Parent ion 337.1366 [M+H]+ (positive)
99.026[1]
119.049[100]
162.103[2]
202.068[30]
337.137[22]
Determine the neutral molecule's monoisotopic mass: 336.1296. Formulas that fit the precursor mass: C10H18F2N8OS (+0.3 ppm), C18H22FO3P (+0.8 ppm), C20H20N2OS (-0.9 ppm), C13H17FN8S (+3.7 ppm), C17H21FN2O2S (-4.3 ppm); 30 CHNOPSFCl formulas within 5 ppm. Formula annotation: C20H20N2OS. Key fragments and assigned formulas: 202.068 C12H12NS+, 119.049 C8H7O+. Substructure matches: amide; benzene ring; thiazole. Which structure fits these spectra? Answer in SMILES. Cc1ccc(C(=O)NCCc2sc(-c3ccccc3)nc2C)cc1. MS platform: Orbitrap ID-X. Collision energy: NCE 30%.
